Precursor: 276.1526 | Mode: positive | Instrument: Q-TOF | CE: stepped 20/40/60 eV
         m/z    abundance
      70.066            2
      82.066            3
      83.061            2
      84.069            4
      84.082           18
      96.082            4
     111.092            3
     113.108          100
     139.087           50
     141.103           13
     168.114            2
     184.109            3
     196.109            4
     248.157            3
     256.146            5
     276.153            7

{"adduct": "[M+H]+", "neutral_losses": "FH (hydrogen fluoride) to 256.146", "formula": "C12H19F2N3O2", "smiles": "CC(F)(F)CCNC(=O)N1CCN(C2CC2)C(=O)C1", "name": "4-cyclopropyl-N-(3,3-difluorobutyl)-3-oxopiperazine-1-carboxamide"}
